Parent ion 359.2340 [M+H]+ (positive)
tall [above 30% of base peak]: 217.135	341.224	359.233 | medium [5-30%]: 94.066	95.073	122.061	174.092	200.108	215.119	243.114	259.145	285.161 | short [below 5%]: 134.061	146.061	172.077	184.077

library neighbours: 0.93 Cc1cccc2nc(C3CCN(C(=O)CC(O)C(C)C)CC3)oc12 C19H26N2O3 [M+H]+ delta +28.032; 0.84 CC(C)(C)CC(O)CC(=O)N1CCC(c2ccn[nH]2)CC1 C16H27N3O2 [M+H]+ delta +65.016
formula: C21H30N2O3
smiles: Cc1cccc2nc(C3CCN(C(=O)CC(O)CC(C)(C)C)CC3)oc12
instrument: Bruker timsTOF Pro 2
collision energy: 20/40/60 eV combined
